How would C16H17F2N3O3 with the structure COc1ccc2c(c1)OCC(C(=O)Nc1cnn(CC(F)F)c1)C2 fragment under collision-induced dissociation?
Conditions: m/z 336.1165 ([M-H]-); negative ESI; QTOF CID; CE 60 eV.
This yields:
(133.030 999);
(161.025 139);
(147.046 98);
(148.054 73);
(77.040 69);
(108.019 61);
(163.077 59);
(105.034 35);
(119.049 27);
(160.042 23);
(121.030 22)
CCS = 195.3
